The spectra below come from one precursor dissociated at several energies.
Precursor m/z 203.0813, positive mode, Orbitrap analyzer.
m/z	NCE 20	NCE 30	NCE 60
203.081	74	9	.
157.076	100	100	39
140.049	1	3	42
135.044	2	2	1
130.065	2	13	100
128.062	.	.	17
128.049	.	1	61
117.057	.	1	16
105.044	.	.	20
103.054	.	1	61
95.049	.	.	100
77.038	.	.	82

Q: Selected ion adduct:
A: [M+H]+
Q: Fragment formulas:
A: 157.076 C10H9N2+, 140.049 C10H6N+, 128.049 C9H6N+, 77.038 C6H5+
Q: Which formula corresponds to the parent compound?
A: C11H10N2O2
Q: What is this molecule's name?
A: (3-phenyl-1H-pyrazol-1-yl)acetic acid
Q: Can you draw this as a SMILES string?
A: c1(-c2ccn(CC(=O)O)n2)ccccc1
